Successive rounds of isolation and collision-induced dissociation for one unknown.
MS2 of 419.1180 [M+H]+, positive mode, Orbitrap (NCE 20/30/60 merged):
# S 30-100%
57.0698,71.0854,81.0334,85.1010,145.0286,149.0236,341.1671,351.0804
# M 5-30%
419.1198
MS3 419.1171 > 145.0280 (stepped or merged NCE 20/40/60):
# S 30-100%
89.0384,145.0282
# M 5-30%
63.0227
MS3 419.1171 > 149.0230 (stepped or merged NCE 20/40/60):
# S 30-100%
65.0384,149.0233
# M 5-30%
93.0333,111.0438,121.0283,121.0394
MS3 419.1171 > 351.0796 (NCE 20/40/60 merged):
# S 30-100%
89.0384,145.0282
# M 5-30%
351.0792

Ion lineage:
C22H19N4O3S+ -(C13H14N4OS)-> C9H5O2+
C22H19N4O3S+ -(C3H4N2)-> C19H15N2O3S+
1. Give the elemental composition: C22H18N4O3S
2. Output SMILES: COc1ccc2nc(N(CCn3cccn3)C(=O)c3cc4ccccc4o3)sc2c1
